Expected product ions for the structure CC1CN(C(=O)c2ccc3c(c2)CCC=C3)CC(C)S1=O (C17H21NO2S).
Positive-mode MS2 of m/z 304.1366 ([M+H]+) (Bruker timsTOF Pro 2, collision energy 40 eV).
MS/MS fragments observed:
127.055 (8), 128.062 (23), 129.070 (31), 157.065 (100)
